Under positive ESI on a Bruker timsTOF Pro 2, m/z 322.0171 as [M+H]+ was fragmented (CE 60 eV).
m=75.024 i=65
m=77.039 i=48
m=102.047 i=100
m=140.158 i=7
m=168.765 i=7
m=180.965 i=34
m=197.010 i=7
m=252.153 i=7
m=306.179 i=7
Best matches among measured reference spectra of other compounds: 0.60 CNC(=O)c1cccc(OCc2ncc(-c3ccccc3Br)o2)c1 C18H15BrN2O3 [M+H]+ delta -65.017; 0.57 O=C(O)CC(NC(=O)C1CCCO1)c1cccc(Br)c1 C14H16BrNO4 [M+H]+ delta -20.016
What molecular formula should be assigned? C13H12BrN3O2
Structurally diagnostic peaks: 77.039 = phenyl
Functional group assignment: imide, nitrile, urea, benzene ring, aryl bromide
Write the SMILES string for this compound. N#CCCN1C(=O)CC(c2cccc(Br)c2)NC1=O
